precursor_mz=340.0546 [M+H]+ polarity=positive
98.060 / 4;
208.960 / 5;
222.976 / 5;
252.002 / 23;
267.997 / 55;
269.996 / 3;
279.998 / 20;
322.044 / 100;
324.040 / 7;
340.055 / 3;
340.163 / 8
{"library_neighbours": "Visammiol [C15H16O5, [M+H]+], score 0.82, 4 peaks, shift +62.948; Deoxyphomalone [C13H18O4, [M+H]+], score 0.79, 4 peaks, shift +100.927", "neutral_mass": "339.0470", "formula": "C15H18BrNO3", "smiles": "CCC(O)CN1C(=O)CC(C)(c2ccc(Br)cc2)C1=O", "instrument": "Bruker timsTOF Pro 2", "collision_energy": "20 eV", "ccs": "171.2"}
